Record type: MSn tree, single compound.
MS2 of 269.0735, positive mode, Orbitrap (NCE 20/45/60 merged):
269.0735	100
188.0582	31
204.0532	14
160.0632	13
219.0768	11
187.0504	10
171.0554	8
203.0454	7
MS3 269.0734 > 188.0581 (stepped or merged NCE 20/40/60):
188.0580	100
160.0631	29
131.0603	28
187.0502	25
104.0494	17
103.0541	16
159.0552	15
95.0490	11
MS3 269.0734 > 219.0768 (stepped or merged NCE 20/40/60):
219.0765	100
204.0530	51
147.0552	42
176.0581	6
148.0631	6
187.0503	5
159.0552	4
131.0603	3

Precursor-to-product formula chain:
C12H11F2N2O3+ -(C2H3F2O)-> C10H8N2O2+
C12H11F2N2O3+ -(CF2)-> C11H11N2O3+
{"adduct": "[M+H]+", "formula": "C12H10F2N2O3", "smiles": "COc1cc(-c2ccc(=O)[nH]n2)ccc1OC(F)F", "name": "zardaverine"}
